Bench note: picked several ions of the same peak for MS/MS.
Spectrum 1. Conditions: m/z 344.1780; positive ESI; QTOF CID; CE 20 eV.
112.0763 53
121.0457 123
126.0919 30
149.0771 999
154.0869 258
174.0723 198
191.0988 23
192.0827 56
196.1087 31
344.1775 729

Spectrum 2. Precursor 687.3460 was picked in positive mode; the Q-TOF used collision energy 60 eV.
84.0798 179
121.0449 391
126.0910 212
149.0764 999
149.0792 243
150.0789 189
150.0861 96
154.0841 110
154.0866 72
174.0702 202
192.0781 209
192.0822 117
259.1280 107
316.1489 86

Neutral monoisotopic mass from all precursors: 343.1707 from 344.1780 as [M+H]+; 343.1694 from 687.3460 as [2M+H]+.
Based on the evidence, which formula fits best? C19H22FN3O2. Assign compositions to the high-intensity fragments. from the [M+H]+ precursor, 196.1087 C9H14N3O2+; 149.0771 C10H10F+; 121.0457 C8H6F+; 112.0763 C6H10NO+. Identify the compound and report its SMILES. CC(=O)N1CCCC(c2nc(C3(c4ccc(F)cc4)CCC3)no2)C1.
